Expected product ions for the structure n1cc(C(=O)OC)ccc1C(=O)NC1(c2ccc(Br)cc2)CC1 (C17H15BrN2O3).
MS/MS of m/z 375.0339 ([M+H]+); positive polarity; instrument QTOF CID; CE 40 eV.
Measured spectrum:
136.0395,1.00|116.0622,0.94|115.0544,0.12|92.0494,0.06|164.0345,0.05|163.0508,0.03|154.0501,0.03|196.9795,0.02
CCS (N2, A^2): 187.6
